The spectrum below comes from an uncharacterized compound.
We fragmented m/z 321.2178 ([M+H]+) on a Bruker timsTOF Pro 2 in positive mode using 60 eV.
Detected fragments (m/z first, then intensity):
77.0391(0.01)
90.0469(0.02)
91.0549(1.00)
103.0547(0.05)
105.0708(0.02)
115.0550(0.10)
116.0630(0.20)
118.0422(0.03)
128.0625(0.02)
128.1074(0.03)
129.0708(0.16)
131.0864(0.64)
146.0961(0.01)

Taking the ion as [M+H]+, the neutral mass is 321.2178 - 1.0073 = 320.2105 Da.
With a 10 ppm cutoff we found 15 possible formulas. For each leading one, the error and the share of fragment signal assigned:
C18H28N2O3 +1.7 ppm, 99%
C16H25FN6 -6.1 ppm, 97%
C11H25FN8O2 +6.5 ppm, 13%
Coverage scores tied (C18H28N2O3, C16H25FN6); formula set to C18H28N2O3 (+1.7 ppm, RDBE 6).
Reading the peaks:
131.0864 C10H11+, loss of C8H18N2O3
129.0708 C10H9+, loss of C8H20N2O3
116.0630 C9H8+, loss of C9H21N2O3
115.0550 C9H7+, loss of C9H22N2O3
91.0549 C7H7+, loss of C11H22N2O3; benzyl/tropylium
Portions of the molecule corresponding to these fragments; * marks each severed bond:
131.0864 *CCCC(*)c1ccccc1
129.0708 *CCCC(*)c1ccccc1
116.0630 *CCC(*)c1ccccc1
115.0550 *CCC(*)c1ccccc1
ID: CC(CNC(=O)C(CCCO)c1ccccc1)N1CCOCC1  FORMULA: C18H28N2O3
